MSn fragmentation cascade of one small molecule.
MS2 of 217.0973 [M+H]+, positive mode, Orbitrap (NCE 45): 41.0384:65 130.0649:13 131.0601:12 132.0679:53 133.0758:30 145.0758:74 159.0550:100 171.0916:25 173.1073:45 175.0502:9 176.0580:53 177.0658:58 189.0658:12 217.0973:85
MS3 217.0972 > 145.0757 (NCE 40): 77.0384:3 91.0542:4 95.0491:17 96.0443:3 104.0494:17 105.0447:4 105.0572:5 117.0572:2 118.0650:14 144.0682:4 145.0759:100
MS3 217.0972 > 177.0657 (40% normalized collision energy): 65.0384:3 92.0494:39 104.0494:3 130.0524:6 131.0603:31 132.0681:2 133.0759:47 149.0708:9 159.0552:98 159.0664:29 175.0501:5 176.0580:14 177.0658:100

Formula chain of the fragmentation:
C12H13N2O2+ -(C3H4O2)-> C9H9N2+
C12H13N2O2+ -(C3H4)-> C9H9N2O2+
- Which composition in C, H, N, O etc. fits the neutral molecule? C12H12N2O2
- Any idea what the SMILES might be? Cc1nc2cc(C(=O)O)ccc2n1C1CC1
